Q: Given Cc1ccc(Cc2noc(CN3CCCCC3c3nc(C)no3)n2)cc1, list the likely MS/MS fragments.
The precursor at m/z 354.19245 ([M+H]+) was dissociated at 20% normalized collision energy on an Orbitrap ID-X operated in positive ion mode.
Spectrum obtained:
strong (>30%): 180.11320 [C9H14N3O+] 270.16025 [C16H20N3O+]
medium (5-30%): 96.08070 [C6H10N+] 105.06987 [C8H9+]
